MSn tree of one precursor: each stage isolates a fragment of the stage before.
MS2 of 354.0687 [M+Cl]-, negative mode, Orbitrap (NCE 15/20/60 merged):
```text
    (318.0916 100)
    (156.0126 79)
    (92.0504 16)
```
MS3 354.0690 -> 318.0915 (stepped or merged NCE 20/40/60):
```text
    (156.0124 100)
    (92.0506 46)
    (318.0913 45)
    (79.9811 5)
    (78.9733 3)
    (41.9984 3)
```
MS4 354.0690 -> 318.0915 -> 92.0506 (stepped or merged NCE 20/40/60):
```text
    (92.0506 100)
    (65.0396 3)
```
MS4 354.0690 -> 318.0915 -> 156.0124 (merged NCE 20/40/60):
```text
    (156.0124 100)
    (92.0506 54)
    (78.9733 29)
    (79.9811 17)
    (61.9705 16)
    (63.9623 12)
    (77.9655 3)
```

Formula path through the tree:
C15H17ClN3O3S- -(ClH)-> C15H16N3O3S- -(C9H10N2O3S)-> C6H6N-
C15H17ClN3O3S- -(ClH)-> C15H16N3O3S- -(C9H10N2O)-> C6H6NO2S-
formula: C15H17N3O3S
smiles: Cc1ccc(C(=O)NCCNS(=O)(=O)c2ccccc2)cn1
